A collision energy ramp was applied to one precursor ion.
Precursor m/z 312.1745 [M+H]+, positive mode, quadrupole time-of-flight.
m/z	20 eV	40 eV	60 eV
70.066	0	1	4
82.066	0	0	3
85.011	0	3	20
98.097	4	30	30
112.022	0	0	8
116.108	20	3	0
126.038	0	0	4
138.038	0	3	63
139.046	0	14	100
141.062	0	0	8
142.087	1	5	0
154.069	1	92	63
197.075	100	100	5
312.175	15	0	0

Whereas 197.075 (C9H13N2OS+) is the most intense fragment under gentle conditions, 139.046 (C7H9NS+) prevails under harsh ones.
Q: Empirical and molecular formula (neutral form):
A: C15H25N3O2S
Q: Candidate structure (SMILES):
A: CC(C)c1nc(CCNC(=O)N2CCCC(C)(O)C2)cs1
Q: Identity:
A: 3-hydroxy-3-methyl-N-{2-[2-(propan-2-yl)-1,3-thiazol-4-yl]ethyl}piperidine-1-carboxamide
